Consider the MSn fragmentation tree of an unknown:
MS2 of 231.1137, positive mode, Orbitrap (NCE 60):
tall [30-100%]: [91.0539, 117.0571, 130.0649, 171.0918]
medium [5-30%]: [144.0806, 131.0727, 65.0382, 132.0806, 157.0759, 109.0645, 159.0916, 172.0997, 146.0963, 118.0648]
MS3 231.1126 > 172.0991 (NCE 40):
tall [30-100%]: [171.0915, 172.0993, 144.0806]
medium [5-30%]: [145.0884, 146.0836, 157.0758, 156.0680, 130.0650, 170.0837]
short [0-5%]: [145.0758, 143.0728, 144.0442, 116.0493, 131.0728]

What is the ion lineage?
C13H15N2O2+ -(C2H3O2)-> C11H12N2+
Question: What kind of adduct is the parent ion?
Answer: [M+H]+
Question: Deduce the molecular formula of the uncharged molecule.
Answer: C13H14N2O2
Question: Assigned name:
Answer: 5-ethyl-1-(4-methylphenyl)-1H-pyrazole-4-carboxylic acid
Question: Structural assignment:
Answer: c1cc(C)ccc1-n1ncc(C(=O)O)c1CC
